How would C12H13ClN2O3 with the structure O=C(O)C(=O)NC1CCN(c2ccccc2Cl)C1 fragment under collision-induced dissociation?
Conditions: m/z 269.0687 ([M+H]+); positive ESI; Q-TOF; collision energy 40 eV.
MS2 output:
strong (>30%): 138.011 [C7H5ClN+] 140.027 [C7H7ClN+] 180.059 [C10H11ClN+]
medium (5-30%): 111.000 [C6H4Cl+] 117.058 [C8H7N+] 130.066 [C9H8N+] 143.074 [C10H9N+] 144.082 [C10H10N+] 145.089 [C10H11N+] 178.043 [C10H9ClN+]
weak (<5%): 77.039 [C6H5+] 164.027 [C9H7ClN+]
